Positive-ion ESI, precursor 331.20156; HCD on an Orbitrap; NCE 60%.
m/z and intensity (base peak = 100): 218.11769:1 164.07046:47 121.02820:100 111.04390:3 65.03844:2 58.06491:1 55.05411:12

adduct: [M+H]+
formula: C19H26N2O3
groups: amide; lactam; benzene ring; piperazine
smiles: CC(C)CC1C(=O)NCCN1C(=O)c1ccc(OCC2CC2)cc1
